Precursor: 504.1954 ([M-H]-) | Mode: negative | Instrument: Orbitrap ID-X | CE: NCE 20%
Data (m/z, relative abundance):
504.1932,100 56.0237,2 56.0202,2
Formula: C29H24FN7O
Any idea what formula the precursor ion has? C29H23FN7O-
